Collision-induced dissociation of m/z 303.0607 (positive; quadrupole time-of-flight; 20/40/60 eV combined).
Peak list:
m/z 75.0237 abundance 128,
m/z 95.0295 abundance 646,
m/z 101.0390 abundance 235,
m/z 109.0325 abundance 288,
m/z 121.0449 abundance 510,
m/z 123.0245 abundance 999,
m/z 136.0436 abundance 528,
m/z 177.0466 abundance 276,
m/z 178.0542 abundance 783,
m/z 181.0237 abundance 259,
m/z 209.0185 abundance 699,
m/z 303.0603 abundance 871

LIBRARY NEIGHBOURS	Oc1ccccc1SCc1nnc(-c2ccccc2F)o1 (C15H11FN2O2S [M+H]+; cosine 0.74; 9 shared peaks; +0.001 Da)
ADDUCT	[M+H]+
FORMULA	C15H11FN2O2S
FRAGMENTS	209.0185 C9H6FN2OS+, 181.0237 C8H6FN2S+, 178.0542 C9H7FN2O+, 177.0466 C9H6FN2O+, 95.0295 C6H4F+
SMILES	Oc1ccccc1SCc1nnc(-c2cccc(F)c2)o1
NAME	2-({[5-(3-fluorophenyl)-1,3,4-oxadiazol-2-yl]methyl}sulfanyl)phenol
